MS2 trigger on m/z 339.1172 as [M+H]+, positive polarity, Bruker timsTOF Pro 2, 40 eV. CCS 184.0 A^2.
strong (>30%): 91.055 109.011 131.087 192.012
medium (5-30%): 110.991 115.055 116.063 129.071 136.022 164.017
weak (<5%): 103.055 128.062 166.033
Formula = C19H18N2O2S
Fragments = 192.012 C9H6NO2S+, 136.022 C7H6NS+, 131.087 C10H11+, 129.071 C10H9+, 91.055 C7H7+
Groups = amide; benzene ring; thiophene
Smiles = O=C(Cc1coc(-c2cccs2)n1)NCC1CC1c1ccccc1
